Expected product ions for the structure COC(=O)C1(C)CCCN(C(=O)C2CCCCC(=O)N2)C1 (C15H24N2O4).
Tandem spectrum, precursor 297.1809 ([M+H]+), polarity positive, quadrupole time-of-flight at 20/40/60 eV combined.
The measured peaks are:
84.082[75] <C5H10N+>
98.098[340] <C6H12N+>
112.077[244] <C6H10NO+>
126.093[45] <C7H12NO+>
158.118[564] <C8H16NO2+>
237.160[102] <C13H21N2O2+>
265.156[40] <C14H21N2O3+>
297.182[1000] <C15H25N2O4+>
